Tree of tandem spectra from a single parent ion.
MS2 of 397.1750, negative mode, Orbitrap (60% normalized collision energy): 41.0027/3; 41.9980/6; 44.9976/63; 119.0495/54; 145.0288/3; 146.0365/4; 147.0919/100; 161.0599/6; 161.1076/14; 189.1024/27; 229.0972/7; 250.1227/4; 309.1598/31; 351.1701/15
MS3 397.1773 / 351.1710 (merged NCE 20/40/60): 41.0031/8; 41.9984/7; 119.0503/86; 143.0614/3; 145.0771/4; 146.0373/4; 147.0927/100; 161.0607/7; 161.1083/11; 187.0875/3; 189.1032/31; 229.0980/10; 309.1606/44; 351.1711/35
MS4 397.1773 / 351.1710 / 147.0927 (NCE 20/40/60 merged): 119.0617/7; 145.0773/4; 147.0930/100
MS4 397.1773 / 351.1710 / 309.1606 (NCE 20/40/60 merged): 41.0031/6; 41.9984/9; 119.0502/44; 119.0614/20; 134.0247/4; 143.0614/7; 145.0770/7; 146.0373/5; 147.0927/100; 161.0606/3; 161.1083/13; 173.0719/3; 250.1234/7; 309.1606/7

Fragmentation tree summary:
C22H25N2O5-, minus CH2O2 gives C21H23N2O3-, minus C12H12O3 gives C9H11N2-
C22H25N2O5-, minus CH2O2 gives C21H23N2O3-, minus C2H2O gives C19H21N2O2-
By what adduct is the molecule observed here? [M+HCOO]-. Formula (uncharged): C21H24N2O3. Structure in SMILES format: COc1ccc(CCC(=O)Nc2ccc3c(c2)N(C(C)=O)CCC3)cc1.
